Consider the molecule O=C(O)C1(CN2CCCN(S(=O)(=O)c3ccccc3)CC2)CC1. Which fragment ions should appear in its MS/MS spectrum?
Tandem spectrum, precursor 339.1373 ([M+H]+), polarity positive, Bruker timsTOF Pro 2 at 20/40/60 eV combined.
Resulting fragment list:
minor (<5%): m/z 81.0339	99.0450	141.0015	210.0592
intermediate (5-30%): m/z 77.0391	82.0655	99.0925	111.0925	112.1003	241.1011
dominant (>30%): m/z 253.1009	339.1377
